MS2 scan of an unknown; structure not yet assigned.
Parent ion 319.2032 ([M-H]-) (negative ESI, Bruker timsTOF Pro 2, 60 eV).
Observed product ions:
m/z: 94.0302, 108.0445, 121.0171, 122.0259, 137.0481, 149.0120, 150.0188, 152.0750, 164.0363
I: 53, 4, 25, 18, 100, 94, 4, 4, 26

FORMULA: C18H28N2O3
SMILES: COc1cc(NC(=O)CNC2CCC(C)C(C)C2)cc(OC)c1
NAME: N-(3,5-dimethoxyphenyl)-2-[(3,4-dimethylcyclohexyl)amino]acetamide
